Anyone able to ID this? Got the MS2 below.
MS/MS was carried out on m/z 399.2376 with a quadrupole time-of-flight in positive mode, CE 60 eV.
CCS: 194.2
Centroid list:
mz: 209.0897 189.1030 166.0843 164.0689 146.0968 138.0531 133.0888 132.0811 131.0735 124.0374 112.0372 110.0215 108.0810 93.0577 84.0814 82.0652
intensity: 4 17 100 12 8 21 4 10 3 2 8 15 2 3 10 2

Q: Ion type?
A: [M+H]+
Q: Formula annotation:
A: C20H29F3N4O
Q: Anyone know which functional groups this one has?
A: tertiary amine; aniline nitrogen; urea; benzene ring; piperidine; trifluoromethyl
Q: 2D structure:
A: CN(c1ccccc1)C1CCN(C(=O)NC2CCN(CC(F)(F)F)CC2)CC1
